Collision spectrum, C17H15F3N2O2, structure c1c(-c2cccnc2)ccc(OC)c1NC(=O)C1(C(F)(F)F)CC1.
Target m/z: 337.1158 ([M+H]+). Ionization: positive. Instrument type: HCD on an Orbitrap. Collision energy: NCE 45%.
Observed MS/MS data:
m/z       rel. int. label
184.076   2         C12H10NO+
185.071   2         C11H9N2O+
186.079   17        C11H10N2O+
196.076   5
199.087   2         C12H11N2O+
213.066   100       C12H9N2O2+
227.082   6         C13H11N2O2+
236.095   7         C15H12N2O+
253.097   8         C15H13N2O2+
272.076   4         C15H10F2N2O+
278.077   2
297.104   5         C17H14FN2O2+
305.090   6         C16H12F3N2O+
317.110   16        C17H15F2N2O2+
322.093   14        C16H13F3N2O2+
337.116   39        C17H16F3N2O2+
